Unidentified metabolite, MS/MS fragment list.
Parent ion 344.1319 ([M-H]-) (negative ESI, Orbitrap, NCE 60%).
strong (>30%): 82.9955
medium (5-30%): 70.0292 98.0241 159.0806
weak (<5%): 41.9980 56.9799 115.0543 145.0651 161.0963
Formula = C19H23NO3S
Smiles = CC(O)(CNC(=O)C1(c2ccccc2)CCOCC1)c1cccs1
